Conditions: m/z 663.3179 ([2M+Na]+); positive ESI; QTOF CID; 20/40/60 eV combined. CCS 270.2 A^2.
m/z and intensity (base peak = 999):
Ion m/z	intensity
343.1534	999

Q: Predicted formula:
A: C19H20N4O
Q: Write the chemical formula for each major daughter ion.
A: 343.1534 C19H20N4NaO+
